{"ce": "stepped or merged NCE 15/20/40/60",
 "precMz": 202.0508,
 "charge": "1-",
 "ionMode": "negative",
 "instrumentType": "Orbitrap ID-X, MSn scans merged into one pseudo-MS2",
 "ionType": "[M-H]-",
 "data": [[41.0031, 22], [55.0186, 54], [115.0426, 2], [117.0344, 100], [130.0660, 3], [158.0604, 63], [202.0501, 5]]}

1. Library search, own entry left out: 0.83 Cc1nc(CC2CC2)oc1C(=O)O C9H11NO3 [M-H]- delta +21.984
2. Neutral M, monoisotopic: 203.0582
3. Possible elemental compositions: C9H11F2NS (+0.2 ppm), C11H9NO3 (-0.8 ppm), C6H10ClN5O (+3.4 ppm), C5H10N5O2P (+4.3 ppm)
4. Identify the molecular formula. C11H9NO3
5. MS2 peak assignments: 158.0604 C10H8NO-
6. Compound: 4-methyl-2-phenyl-1,3-oxazole-5-carboxylic Acid
7. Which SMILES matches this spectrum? c1(C)nc(-c2ccccc2)oc1C(=O)O
